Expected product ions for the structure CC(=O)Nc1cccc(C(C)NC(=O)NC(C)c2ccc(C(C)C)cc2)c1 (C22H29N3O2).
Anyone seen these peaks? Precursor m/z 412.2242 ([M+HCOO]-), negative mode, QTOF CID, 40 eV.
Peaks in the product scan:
mz,intensity
177.104,999
160.077,619
203.083,533
366.219,350
135.092,288
161.072,177
178.100,172
134.060,123
324.208,83
220.108,49
118.067,42
178.111,28
CCS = 200.8
